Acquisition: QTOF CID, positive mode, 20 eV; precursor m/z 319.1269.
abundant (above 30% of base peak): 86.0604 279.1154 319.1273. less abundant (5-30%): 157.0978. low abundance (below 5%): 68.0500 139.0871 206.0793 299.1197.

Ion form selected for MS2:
[M+H]+
What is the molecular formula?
C14H17F3N2O3
Double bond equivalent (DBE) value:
6
Annotated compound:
4-hydroxy-N-{2-[4-(trifluoromethyl)phenoxy]ethyl}pyrrolidine-2-carboxamide
Structure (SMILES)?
c1cc(OCCNC(=O)C2CC(O)CN2)ccc1C(F)(F)F
